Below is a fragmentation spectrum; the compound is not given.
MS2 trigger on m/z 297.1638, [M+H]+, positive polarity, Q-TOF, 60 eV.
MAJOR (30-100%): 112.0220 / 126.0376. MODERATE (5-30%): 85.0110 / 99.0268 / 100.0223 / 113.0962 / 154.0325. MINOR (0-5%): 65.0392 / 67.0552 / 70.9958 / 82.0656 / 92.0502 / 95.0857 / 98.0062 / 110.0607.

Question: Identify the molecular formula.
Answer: C15H24N2O2S
Question: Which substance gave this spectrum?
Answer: N-methyl-3-(4-methyl-1,3-thiazol-5-yl)-N-[2-(oxan-4-yl)ethyl]propanamide
Question: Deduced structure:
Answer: Cc1ncsc1CCC(=O)N(C)CCC1CCOCC1
